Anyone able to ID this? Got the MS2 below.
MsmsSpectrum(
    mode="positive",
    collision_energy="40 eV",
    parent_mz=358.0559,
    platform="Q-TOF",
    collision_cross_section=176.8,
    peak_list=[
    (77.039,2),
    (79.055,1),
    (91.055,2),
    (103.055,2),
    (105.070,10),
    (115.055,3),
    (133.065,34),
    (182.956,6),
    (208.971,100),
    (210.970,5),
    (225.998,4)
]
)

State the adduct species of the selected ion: [M+H]+. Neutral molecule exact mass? 357.0477. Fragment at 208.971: C8H6BrN2+. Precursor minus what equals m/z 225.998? C9H8O. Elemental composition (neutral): C17H16BrN3O. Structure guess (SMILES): OC1Cc2ccccc2C1NCc1cn2ccc(Br)cc2n1.
